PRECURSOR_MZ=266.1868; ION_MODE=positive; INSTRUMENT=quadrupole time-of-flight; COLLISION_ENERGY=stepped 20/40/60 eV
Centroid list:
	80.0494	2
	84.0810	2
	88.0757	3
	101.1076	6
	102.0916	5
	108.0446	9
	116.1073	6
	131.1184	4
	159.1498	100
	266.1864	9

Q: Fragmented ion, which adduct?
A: [M+H]+
Q: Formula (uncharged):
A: C14H23N3O2
Q: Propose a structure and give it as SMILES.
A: Cc1cc[nH]c1C(=O)N1CCCN(C(C)CO)CC1
